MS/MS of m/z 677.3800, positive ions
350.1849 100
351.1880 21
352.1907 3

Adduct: [2M+Na]+
Formula: C19H25N3O2
Fragments: 350.1849 C19H25N3NaO2+
Instrument: Bruker timsTOF Pro 2
Collision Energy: 40 eV
Ccs: 248.3
